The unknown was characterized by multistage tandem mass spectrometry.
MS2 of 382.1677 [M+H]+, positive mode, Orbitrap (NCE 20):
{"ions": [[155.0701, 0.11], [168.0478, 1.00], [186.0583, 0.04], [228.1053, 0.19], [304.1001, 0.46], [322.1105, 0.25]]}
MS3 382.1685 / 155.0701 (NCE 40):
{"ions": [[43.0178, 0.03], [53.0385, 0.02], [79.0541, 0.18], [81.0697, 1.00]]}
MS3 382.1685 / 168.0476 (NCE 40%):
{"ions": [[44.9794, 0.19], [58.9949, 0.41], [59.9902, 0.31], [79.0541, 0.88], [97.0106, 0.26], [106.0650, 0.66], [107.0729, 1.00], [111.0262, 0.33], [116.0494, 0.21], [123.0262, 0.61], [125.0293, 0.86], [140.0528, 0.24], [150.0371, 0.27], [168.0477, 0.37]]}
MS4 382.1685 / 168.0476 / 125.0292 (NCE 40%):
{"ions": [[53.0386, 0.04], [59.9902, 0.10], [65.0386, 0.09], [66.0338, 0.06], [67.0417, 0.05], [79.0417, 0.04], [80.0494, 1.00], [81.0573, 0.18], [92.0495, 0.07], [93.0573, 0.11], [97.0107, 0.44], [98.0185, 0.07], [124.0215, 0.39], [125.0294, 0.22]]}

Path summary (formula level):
C19H28NO5S+, minus C11H17NO2S gives C8H11O3+
C19H28NO5S+, minus C11H18O4 gives C8H10NOS+, minus C2H3O gives C6H7NS+
1. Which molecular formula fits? C19H27NO5S
2. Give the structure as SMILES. CCc1c(C)sc(NC(=O)C2CCCCC2C(=O)O)c1C(=O)OC(C)C
